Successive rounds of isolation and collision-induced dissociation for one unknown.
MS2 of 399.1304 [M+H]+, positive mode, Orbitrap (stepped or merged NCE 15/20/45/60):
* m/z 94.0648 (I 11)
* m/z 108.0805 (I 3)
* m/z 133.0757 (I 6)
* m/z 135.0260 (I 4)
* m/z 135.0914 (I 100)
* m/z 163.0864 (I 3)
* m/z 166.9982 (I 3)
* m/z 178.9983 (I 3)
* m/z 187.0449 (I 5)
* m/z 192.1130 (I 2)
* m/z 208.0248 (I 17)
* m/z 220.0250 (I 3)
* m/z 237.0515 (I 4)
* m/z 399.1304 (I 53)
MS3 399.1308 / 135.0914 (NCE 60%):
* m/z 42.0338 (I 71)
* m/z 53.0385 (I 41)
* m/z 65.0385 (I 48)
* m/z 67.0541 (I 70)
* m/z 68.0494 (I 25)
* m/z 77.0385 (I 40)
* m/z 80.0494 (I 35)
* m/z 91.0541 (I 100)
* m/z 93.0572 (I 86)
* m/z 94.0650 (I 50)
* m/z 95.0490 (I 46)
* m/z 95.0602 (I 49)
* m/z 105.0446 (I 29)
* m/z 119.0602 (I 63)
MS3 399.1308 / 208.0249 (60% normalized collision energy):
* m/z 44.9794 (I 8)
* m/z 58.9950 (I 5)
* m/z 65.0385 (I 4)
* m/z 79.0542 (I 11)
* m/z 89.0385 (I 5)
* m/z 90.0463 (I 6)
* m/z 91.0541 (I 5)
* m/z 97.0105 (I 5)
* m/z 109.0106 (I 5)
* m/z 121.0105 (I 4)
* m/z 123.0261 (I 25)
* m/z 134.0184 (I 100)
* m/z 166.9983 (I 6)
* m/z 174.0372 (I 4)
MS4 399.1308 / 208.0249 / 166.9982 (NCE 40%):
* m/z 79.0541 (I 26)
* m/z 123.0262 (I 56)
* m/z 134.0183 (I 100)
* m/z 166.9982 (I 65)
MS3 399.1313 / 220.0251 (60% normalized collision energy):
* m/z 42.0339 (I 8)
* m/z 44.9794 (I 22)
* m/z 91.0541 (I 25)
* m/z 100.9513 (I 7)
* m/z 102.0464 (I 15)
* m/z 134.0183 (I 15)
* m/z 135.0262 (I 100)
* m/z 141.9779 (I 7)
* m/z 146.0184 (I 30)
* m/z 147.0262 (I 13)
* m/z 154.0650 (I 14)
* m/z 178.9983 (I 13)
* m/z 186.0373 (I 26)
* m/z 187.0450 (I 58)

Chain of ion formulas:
C20H23N4OS2+, minus C12H12N2OS2 gives C8H11N2+
C20H23N4OS2+, minus C10H13N3O gives C10H10NS2+, minus C2H3N gives C8H7S2+
C20H23N4OS2+, minus C9H13N3O gives C11H10NS2+
Deduce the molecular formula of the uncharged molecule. C20H22N4OS2. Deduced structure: C1Cc2cnn(C)c2CC1C(=O)N1CCc2sc(-c3csc(C)n3)cc2C1.
